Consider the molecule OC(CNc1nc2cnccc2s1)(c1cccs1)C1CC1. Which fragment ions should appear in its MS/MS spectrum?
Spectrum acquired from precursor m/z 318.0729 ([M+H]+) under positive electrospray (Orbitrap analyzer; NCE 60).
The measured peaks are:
>30%: 115.054, 134.019, 152.028, 266.075
5-30%: 97.011, 105.070, 116.062, 125.017, 136.009, 137.017, 147.026, 149.042, 150.025, 151.020, 164.028, 226.044, 232.013, 252.059, 257.021, 259.024
